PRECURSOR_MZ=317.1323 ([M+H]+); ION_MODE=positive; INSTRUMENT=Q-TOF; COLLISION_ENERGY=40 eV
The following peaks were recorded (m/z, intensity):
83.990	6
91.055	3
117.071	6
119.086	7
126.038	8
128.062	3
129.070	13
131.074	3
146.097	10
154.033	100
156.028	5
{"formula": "C17H20N2O2S", "smiles": "CC(C)c1nc(C(=O)N2CCc3ccccc3C2CO)cs1"}
